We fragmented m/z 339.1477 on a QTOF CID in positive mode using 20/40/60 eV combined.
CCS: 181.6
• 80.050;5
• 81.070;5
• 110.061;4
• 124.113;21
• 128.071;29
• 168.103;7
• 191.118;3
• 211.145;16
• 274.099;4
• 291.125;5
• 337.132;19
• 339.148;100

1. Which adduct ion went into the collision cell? [M+H]+
2. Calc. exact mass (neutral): 338.1397
3. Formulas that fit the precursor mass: C17H23ClN2O3 (+2.1 ppm), C13H24F5O2P (-8.8 ppm), C11H22N4O8 (-9.9 ppm); 55 CHNOPSFCl formulas within 10 ppm
4. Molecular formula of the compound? C17H23ClN2O3
5. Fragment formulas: 291.125 C16H20ClN2O+, 274.099 C16H17ClNO+, 211.145 C11H19N2O2+, 168.103 C9H14NO2+, 128.071 C6H10NO2+, 124.113 C8H14N+, 81.070 C6H9+, 80.050 C5H6N+
6. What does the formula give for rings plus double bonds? 7
7. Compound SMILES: O=C1NCC(O)CC12CCN(CCOc1cccc(Cl)c1)CC2
